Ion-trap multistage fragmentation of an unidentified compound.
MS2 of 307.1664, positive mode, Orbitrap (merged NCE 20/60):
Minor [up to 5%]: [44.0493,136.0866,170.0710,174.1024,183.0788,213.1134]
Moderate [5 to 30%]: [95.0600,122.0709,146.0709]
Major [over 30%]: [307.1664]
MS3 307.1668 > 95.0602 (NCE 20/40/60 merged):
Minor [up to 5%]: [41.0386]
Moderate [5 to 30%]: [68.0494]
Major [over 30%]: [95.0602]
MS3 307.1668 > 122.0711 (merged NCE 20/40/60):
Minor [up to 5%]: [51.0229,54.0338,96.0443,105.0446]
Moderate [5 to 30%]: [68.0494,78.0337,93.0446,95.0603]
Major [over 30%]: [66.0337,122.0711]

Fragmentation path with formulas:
C17H19N6+ -(C12H12N4)-> C5H7N2+
C17H19N6+ -(C11H11N3)-> C6H8N3+
1. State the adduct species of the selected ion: [M+H]+
2. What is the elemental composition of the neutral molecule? C17H18N6
3. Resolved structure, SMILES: c1(N2CC3CN(c4ncncc4C)CC3C2)cccnc1C#N
